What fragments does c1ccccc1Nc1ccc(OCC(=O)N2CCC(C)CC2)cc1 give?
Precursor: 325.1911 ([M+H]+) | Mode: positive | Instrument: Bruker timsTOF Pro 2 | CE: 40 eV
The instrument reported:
Intense: 185.0840 184.0764 | Moderate: 198.0918 100.1123 | Faint: 142.1229 129.0700 84.0810 156.0814 126.0919
CCS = 190.0
